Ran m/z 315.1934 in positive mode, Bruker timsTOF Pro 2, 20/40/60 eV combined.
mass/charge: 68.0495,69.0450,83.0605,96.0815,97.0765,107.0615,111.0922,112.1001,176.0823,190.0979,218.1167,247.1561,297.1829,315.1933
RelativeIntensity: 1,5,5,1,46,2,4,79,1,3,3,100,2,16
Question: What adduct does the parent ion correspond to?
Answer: [M+H]+
Question: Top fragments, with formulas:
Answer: 247.1561 C13H19N4O+; 112.1001 C6H12N2+; 97.0765 C5H9N2+; 83.0605 C4H7N2+; 69.0450 C3H5N2+
Question: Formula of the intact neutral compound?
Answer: C16H22N6O
Question: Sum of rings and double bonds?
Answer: 9
Question: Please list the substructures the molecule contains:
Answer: amide; tertiary amine; piperazine; imidazole; pyrimidine
Question: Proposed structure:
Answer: CCN1CCN(C(=O)c2cc(C)nc(C)n2)CC1c1ncc[nH]1
